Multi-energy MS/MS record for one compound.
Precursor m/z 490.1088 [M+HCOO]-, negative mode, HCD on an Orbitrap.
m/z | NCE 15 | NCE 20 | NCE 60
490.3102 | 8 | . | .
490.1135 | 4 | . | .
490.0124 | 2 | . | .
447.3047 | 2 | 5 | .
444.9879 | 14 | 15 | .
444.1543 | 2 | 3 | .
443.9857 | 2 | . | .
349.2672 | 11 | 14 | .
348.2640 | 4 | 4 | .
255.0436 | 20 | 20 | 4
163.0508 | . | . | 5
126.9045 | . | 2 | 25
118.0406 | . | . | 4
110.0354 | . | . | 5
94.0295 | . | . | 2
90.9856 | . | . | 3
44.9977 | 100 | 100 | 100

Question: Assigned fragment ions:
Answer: 255.0436 C10H11N2O4S-
Question: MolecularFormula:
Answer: C21H20FN3O5S
Question: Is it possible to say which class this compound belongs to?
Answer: Pyridines and derivatives / Pyridinecarboxylic acids and derivatives
Question: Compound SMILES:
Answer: Cc1onc(-c2ccc(F)cc2)c1COc1ccc(C(=O)N2CCS(=O)(=O)CC2)cn1
Question: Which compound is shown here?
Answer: Basmisanil
